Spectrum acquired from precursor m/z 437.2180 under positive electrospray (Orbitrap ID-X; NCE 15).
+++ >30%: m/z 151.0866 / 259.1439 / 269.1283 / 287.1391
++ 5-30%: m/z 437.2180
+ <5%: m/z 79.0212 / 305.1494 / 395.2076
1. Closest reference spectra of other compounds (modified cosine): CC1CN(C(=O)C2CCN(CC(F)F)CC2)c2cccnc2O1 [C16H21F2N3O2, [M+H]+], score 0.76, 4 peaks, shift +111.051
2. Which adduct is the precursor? [M+H]+
3. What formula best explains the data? C24H28N4O4
4. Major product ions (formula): 287.1391 C16H19N2O3+, 269.1283 C16H17N2O2+, 259.1439 C15H19N2O2+, 151.0866 C8H11N2O+
5. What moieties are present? amide; benzene ring
6. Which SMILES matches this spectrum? CC(=O)Nc1cccc(NC(=O)C2CCC(C(=O)Nc3cccc(NC(C)=O)c3)CC2)c1
